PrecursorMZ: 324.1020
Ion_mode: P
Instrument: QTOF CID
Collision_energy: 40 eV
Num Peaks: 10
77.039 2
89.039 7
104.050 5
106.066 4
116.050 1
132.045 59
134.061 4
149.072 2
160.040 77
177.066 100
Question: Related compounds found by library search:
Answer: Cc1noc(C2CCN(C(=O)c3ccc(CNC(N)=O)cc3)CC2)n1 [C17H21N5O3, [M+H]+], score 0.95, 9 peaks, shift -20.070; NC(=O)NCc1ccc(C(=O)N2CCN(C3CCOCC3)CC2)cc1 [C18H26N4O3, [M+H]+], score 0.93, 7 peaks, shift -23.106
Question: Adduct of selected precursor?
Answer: [M+H]+
Question: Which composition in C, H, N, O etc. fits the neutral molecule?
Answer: C14H17N3O4S
Question: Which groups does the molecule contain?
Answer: carboxylic acid; amide; urea; thioether; benzene ring
Question: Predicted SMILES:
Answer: C1(NC(=O)c2ccc(CNC(N)=O)cc2)(C(=O)O)CCSC1
Question: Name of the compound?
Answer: 3-{4-[(carbamoylamino)methyl]benzamido}thiolane-3-carboxylic acid
